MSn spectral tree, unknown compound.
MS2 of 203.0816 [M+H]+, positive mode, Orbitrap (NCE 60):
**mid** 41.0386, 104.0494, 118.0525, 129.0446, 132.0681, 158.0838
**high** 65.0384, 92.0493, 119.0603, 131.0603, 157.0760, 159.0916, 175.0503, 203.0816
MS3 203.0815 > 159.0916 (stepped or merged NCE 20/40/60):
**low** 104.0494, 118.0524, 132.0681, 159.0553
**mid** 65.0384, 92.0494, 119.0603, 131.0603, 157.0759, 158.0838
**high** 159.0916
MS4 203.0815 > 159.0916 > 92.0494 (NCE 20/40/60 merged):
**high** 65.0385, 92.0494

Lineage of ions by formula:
C11H11N2O2+ -(CO2)-> C10H11N2+
formula: C11H10N2O2
smiles: C1Cc2nc3ccc(C(=O)O)cc3n2C1
